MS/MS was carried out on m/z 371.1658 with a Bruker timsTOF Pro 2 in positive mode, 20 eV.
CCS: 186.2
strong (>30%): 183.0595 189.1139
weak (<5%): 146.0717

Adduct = [M+H]+
Formula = C18H22N6OS
Groups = nitrile, urea, pyridine, piperazine, thiazole
Smiles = CC(C)(C)c1cnc(NC(=O)N2CCN(c3ccc(C#N)cn3)CC2)s1
